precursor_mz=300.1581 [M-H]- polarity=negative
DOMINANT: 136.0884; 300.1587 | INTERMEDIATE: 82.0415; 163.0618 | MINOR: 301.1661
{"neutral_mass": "301.1651", "formula": "C14H19N7O", "fragments": "163.0618 C7H7N4O-; 136.0884 C7H10N3-; 82.0415 C3H4N3-", "groups": "urea, pyrazole", "smiles": "O=C(Nc1ccnn1C1CCC1)NC1CCCn2ncnc21", "instrument": "Bruker timsTOF Pro 2", "collision_energy": "20 eV", "ccs": "177.8"}
